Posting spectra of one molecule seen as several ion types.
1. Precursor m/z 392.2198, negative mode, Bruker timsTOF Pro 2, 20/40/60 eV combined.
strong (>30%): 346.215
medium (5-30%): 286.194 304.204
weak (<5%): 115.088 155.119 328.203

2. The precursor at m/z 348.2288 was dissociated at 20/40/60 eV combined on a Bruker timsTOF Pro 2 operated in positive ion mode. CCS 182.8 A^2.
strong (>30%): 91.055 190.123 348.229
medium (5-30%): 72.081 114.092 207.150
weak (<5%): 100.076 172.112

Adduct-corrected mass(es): 347.2216 from 392.2198 as [M+HCOO]-, 347.2215 from 348.2288 as [M+H]+.
{"formula": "C19H29N3O3", "fragments": "from the [M+HCOO]- precursor, 346.215 C19H28N3O3-; 304.204 C17H26N3O2-; 286.194 C17H24N3O-; 115.088 C5H11N2O-", "smiles": "CC(=O)NC(C(=O)NCC1CC(O)CN1Cc1ccccc1)C(C)C"}
